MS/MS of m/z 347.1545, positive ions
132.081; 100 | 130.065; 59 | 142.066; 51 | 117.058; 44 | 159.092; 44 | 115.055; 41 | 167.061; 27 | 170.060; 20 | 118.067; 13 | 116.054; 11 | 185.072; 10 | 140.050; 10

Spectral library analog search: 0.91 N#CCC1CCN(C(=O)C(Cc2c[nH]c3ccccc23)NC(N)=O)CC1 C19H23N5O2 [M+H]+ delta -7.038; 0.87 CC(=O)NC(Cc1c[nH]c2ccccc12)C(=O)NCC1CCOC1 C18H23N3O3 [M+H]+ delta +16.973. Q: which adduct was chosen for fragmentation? [M+H]+. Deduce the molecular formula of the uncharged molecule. C17H22N4O2S. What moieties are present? amide, urea, thioether, benzene ring, indole, pyrrolidine. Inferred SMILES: CSC1CCN(C(=O)C(Cc2c[nH]c3ccccc23)NC(N)=O)C1. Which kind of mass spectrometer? Bruker timsTOF Pro 2. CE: 60 eV. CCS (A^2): 178.7.
